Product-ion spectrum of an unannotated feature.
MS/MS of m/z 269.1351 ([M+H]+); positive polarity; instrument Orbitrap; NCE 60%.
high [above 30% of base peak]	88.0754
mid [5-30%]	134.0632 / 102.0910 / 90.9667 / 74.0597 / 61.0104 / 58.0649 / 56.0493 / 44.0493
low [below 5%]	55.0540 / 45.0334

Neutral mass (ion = [M+H]+): 269.1351 - 1.0073 = 268.1278 Da.
Considering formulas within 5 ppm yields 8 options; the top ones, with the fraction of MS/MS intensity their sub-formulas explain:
C10H24N2O2S2 -0.4 ppm, 100%
C8H18F2N6S -1.3 ppm, 16%
C10H16N6O3 -2.1 ppm, 86%
C9H20N2O7 +2.9 ppm, 86%
C10H19ClF2N4 +4.4 ppm, 12%
In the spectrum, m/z 134.0632 is attributed to C5H12NOS+ from C10H24N2O2S2, which C10H16N6O3 cannot reproduce.
On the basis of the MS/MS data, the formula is C10H24N2O2S2 (-0.4 ppm; 0 rings and double bonds).
Working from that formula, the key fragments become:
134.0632 C5H12NOS+, loss of C5H13NOS
88.0754 C4H10NO+, loss of C6H15NOS2
74.0597 C3H8NO+, loss of C7H17NOS2
58.0649 C3H8N+, loss of C7H17NO2S2
56.0493 C3H6N+, loss of C7H19NO2S2
Pretty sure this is C(CO)N(C)CCSSCCN(C)CCO - formula checks out as C10H24N2O2S2.
